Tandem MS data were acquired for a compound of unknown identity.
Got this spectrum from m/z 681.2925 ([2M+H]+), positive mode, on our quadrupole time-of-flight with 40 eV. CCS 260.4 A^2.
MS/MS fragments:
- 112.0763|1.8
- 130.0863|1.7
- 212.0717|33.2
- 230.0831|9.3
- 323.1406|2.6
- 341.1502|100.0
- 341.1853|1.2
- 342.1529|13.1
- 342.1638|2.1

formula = C19H20N2O4
smiles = Cc1[nH]c(=O)c(C(=O)N2CCCC(C(=O)O)C2)cc1-c1ccccc1
